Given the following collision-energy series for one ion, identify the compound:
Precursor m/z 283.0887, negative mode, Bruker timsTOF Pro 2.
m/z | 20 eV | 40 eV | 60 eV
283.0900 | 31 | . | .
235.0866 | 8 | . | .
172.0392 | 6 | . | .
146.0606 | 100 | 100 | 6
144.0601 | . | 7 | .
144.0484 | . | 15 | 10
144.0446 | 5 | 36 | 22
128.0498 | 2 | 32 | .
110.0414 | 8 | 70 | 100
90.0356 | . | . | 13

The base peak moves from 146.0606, C9H8NO-, at the lowest energy to 110.0414, C6H5FN-, at the highest.
{"adduct": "[M-H]-", "fragments": "146.0606 C9H8NO-, 144.0446 C9H6NO-, 128.0498 C9H6N-, 110.0414 C6H5FN-", "formula": "C16H13FN2O2", "smiles": "Fc1ccccc1NC(=O)C1CC(=O)Nc2ccccc21"}
